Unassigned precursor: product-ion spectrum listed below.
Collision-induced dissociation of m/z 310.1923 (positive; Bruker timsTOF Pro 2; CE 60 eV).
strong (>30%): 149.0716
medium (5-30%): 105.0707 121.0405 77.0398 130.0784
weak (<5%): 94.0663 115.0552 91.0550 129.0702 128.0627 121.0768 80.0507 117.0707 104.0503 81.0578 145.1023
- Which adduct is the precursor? [M+H]+
- Monoisotopic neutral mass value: 309.1841
- What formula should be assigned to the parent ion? C19H24N3O+
- What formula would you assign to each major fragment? 149.0716 C8H9N2O+, 130.0784 C10H10+, 129.0702 C10H9+, 121.0405 C6H5N2O+, 115.0552 C9H7+, 105.0707 C8H9+, 91.0550 C7H7+, 77.0398 C6H5+
- Interpret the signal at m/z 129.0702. C10H9+
- If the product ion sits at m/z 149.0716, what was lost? C11H15N
- Substructure-indicative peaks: 91.0550 = benzyl/tropylium, 77.0398 = phenyl
- What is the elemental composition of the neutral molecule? C19H23N3O
- DBE: 10
- Please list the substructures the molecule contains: amide; benzene ring; pyrrolidine; pyrazole
- Molecular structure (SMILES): Cc1ccccc1C1CCCN1C(=O)c1[nH]nc2c1CCCC2
- Name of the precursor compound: 3-[2-(2-methylphenyl)pyrrolidine-1-carbonyl]-4,5,6,7-tetrahydro-2H-indazole
